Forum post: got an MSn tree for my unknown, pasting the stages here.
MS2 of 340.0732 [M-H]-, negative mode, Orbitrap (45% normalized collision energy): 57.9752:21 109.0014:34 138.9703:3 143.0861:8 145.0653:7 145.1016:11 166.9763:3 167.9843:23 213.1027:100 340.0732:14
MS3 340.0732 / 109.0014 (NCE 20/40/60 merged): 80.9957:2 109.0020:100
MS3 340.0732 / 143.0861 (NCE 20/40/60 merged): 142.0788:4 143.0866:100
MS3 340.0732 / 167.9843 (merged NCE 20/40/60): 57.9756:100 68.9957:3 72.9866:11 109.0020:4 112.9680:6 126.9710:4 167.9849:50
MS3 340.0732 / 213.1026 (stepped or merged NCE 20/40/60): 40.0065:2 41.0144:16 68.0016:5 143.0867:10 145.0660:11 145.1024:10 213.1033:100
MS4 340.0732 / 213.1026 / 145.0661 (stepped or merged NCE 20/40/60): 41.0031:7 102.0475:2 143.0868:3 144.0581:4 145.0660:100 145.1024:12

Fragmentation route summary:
C15H13F3N3OS-, minus C4H2F3N3OS gives C11H11-
C15H13F3N3OS-, minus C12H12O gives C3HF3N3S-
Formula: C15H14F3N3OS
Smiles: Cc1cc(C)cc(C2(C(=O)Nc3nnc(C(F)(F)F)s3)CC2)c1
